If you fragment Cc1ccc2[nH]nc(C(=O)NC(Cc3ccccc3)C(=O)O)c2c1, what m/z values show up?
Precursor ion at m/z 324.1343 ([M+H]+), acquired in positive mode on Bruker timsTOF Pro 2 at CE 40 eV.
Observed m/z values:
strong (>30%): 159.056 [C9H7N2O+]
medium (5-30%): 104.050 120.081 [C8H10N+]
weak (<5%): 103.054 [C8H7+] 131.061 [C8H7N2+]
CCS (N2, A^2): 172.5
